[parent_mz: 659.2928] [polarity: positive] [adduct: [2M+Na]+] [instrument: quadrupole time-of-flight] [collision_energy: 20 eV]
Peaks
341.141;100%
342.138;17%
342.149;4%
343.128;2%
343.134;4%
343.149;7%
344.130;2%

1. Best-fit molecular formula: C16H22N4OS
2. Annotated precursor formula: C32H44N8NaO2S2+
3. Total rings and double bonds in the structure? 8
